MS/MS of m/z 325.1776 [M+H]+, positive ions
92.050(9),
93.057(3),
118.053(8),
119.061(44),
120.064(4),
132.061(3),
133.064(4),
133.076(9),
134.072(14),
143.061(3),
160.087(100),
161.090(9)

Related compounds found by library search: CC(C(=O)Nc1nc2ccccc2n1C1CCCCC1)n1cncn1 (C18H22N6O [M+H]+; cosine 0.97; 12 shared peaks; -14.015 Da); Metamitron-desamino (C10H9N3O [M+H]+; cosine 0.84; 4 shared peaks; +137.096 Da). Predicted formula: C17H20N6O. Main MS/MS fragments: 160.087 C9H10N3+, 143.061 C9H7N2+, 134.072 C7H8N3+, 119.061 C7H7N2+, 118.053 C7H6N2+. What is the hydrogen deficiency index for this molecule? 11. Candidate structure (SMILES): CC(C(=O)Nc1nc2ccccc2n1C1CCCC1)n1cncn1. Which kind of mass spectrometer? Bruker timsTOF Pro 2. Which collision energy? 60 eV. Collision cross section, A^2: 176.9.
